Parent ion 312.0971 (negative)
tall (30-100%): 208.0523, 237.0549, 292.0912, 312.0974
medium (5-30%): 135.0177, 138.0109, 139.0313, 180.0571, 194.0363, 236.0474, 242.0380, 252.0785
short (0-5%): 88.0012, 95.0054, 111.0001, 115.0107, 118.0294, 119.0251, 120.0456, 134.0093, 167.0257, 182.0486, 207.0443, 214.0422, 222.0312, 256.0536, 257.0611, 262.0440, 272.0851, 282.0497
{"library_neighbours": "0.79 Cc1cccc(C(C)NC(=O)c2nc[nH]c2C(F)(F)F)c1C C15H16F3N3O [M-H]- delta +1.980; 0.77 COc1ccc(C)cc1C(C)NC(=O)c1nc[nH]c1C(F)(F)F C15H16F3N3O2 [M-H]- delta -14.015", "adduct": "[M-H]-", "formula": "C14H14F3N3O2", "fragments": "292.0912 C14H12F2N3O2-; 272.0851 C14H11FN3O2-; 252.0785 C14H10N3O2-; 180.0571 C11H6N3-; 138.0109 C5HFN3O-; 135.0177 C4H2F3N2-; 119.0251 C6H3N2O-", "smiles": "COc1ccc(C(C)NC(=O)c2nc[nH]c2C(F)(F)F)cc1", "instrument": "Bruker timsTOF Pro 2", "collision_energy": "stepped 20/40/60 eV", "ccs": "173.6"}
